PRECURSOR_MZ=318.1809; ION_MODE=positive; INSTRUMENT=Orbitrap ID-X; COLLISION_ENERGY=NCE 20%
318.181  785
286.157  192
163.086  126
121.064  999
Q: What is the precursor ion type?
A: [M+H]+
Q: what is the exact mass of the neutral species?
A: 317.1739
Q: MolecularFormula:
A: C17H23N3O3
Q: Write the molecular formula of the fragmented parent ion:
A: C17H24N3O3+
Q: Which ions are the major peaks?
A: 163.086 C9H11N2O+; 121.064 C8H9O+
Q: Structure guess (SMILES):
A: COCC1(c2nc(Cc3ccc(OC)cc3)no2)CCNCC1
